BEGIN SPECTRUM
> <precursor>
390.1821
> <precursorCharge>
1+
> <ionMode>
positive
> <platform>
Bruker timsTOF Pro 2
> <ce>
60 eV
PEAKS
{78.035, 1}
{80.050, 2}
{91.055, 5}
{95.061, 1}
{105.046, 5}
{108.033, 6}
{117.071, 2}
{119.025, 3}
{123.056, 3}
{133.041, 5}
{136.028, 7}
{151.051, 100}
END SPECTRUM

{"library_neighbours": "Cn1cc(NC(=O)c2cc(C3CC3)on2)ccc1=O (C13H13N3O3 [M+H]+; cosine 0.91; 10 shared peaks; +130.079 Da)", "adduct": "[M+H]+", "formula": "C23H23N3O3", "fragments": "151.051 C7H7N2O2+; 136.028 C6H4N2O2+; 133.041 C7H5N2O+; 108.033 C5H4N2O+; 105.046 C6H5N2+; 91.055 C7H7+", "smiles": "Cn1cc(NC(=O)C(=O)NC(CCc2ccccc2)c2ccccc2)ccc1=O"}
